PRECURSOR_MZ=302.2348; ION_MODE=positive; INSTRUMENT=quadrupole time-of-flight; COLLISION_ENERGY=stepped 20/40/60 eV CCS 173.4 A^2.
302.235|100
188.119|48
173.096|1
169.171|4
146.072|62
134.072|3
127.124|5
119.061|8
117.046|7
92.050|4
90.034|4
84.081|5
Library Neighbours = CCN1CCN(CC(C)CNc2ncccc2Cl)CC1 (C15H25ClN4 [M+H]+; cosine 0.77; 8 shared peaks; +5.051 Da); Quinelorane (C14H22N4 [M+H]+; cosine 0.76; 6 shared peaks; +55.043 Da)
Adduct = [M+H]+
Candidate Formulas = C17H27N5 (+2.9 ppm), C16H32ClN3 (-3.2 ppm), C14H31N5S (-8.3 ppm); 5 CHNOPSFCl formulas within 10 ppm
Formula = C17H27N5
Smiles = CCN1CCN(CC(C)CNc2nc(C)ccc2C#N)CC1
